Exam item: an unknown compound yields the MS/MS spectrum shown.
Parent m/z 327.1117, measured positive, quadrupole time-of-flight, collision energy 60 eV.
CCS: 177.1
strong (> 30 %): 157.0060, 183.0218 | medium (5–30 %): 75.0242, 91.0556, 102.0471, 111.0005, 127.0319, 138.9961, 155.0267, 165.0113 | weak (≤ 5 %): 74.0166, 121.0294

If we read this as [M+H]+, the neutral should be 327.1117 - 1.0073 = 326.1044 Da.
My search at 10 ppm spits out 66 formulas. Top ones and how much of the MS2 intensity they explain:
C15H19ClN2O4 +3.3 ppm, 100%
C12H16FN6O2P -3.7 ppm, 100%
C14H19N2O5P +3.9 ppm, 100%
C13H15FN4O5 +5.4 ppm, 100%
C15H20Cl2N4 -6.4 ppm, 100%
No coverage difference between C15H19ClN2O4 and C15H20Cl2N4 was observed; formula = C15H19ClN2O4 (+3.3 ppm, RDBE 7).
Main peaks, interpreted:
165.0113 C9H6ClO+, loss of C6H14N2O3
157.0060 C7H6ClO2+, loss of C8H14N2O2
155.0267 C8H8ClO+, loss of C7H12N2O3
138.9961 C7H4ClO+, loss of C8H16N2O3
111.0005 C6H4Cl+, loss of C9H16N2O4
91.0556 C7H7+, loss of C8H13ClN2O4; benzyl/tropylium
75.0242 C6H3+, loss of C9H17ClN2O4
The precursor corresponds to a C15H19ClN2O4 species with structure NC(=O)C1(O)CCCN(Cc2cc(Cl)c3c(c2)OCCO3)C1.
